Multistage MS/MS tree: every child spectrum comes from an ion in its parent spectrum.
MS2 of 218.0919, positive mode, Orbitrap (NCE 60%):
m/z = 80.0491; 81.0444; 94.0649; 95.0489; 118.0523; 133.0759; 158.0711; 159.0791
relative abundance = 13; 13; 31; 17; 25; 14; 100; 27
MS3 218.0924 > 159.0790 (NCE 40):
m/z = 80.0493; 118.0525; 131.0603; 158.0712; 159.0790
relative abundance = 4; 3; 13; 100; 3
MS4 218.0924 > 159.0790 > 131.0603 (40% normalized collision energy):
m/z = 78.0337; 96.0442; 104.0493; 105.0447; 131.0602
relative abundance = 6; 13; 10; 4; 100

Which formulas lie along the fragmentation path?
C11H12N3O2+ -(C2H3O2)-> C9H9N3+ -(CH2N)-> C8H7N2+
Adduct: [M+H]+
Formula: C11H11N3O2
Smiles: Cc1cc(C(=O)O)c(C)n1-c1ncccn1
